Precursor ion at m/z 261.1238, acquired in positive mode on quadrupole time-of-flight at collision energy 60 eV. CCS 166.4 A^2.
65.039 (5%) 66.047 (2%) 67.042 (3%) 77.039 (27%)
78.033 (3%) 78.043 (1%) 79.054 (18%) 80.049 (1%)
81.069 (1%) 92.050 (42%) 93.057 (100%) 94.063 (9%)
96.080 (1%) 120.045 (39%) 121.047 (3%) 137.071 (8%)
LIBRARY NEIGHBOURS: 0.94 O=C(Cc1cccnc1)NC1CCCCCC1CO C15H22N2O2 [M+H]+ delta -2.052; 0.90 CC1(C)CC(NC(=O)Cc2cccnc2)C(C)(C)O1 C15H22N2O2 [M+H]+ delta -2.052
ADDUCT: [M+H]+
CANDIDATE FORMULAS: C14H16N2O3 (+1.7 ppm), C12H18F2N2S (+2.5 ppm), C8H18F2N2O5 (-7.1 ppm), C14H19ClF2 (+8.4 ppm), C14H16F4 (-8.8 ppm); 18 CHNOPSFCl formulas within 10 ppm
FORMULA: C14H16N2O3
PRECURSOR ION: C14H17N2O3+
GROUPS: carboxylic acid, amide, pyridine
NAME: rac-(1R,2R,4S,5S)-4-[2-(pyridin-3-yl)acetamido]bicyclo[3.1.0]hexane-2-carboxylic acid
SMILES: c1ccncc1CC(=O)NC1CC(C(=O)O)C2CC12
